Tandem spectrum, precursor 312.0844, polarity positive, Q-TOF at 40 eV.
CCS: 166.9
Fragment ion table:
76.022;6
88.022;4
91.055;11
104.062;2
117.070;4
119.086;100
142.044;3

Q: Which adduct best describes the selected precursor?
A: [M+H]+
Q: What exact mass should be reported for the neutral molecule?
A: 311.0762
Q: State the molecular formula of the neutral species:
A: C13H17N3O2S2
Q: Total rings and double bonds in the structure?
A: 7
Q: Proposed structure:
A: Cc1ccc(C)c(CS(=O)(=O)c2nnc(N(C)C)s2)c1
Q: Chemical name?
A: 5-[(2,5-dimethylphenyl)methanesulfonyl]-N,N-dimethyl-1,3,4-thiadiazol-2-amine
